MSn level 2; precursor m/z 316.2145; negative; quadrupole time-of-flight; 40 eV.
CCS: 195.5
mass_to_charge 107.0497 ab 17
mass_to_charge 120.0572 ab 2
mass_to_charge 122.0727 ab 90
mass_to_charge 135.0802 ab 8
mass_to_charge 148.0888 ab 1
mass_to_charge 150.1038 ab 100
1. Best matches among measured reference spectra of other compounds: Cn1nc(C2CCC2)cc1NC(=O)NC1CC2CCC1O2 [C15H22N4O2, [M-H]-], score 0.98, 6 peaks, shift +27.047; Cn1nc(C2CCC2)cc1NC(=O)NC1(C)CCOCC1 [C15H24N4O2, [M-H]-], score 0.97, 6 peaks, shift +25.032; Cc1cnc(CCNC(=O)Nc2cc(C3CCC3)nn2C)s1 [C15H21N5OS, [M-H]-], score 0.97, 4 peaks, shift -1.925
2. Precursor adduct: [M-H]-
3. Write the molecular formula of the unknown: C17H27N5O
4. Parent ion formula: C17H26N5O-
5. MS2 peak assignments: 150.1038 C8H12N3-; 122.0727 C6H8N3-
6. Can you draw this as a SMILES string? C1(N2CCC(NC(=O)Nc3cc(C4CCC4)nn3C)CC2)CC1
